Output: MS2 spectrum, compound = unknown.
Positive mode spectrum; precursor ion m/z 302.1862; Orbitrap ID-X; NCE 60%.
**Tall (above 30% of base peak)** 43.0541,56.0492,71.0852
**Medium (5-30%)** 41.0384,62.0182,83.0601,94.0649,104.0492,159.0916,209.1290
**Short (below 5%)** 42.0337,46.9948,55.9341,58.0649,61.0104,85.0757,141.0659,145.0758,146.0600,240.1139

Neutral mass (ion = [M+H]+): 302.1862 - 1.0073 = 301.1789 Da.
Accurate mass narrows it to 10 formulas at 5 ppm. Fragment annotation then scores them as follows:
C17H23N3O2 -0.3 ppm, 93%
C12H24ClN7 +2.5 ppm, 86%
C10H23N9S -2.6 ppm, 92%
C14H24FN3O3 -4.1 ppm, 86%
C10H20FN9O +4.8 ppm, 86%
C17H23N3O2 and C10H23N9S explain the fragments about equally well. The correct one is C17H23N3O2 (-0.3 ppm, RDBE 8).
Identify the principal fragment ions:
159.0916 C10H11N2+, loss of C7H13NO2
94.0649 C6H8N+, loss of C11H16N2O2
83.0601 C4H7N2+, loss of C13H17NO2
71.0852 C5H11+, loss of C12H13N3O2
56.0492 C3H6N+, loss of C14H18N2O2
43.0541 C3H7+, loss of C14H17N3O2
41.0384 C3H5+, loss of C14H19N3O2
Fragmentation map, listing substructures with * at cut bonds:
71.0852 *C(C)CCC
Assigned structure CCCC(C)C(=O)Nc1c(C)n(C)n(-c2ccccc2)c1=O; molecular formula C17H23N3O2.
